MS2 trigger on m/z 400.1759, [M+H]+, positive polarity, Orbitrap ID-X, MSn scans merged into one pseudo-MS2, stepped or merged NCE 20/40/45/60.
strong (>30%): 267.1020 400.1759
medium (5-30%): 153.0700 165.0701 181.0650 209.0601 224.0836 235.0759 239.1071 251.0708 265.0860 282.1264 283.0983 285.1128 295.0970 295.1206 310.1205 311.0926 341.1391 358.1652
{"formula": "C22H25NO6", "np_class": "Alkaloids; Tyrosine alkaloids", "smiles": "COc1cc2c(c(OC)c1OC)-c1ccc(OC)c(=O)cc1C(NC(C)=O)CC2", "name": "colchicine", "main_family": "Colchicaceae"}
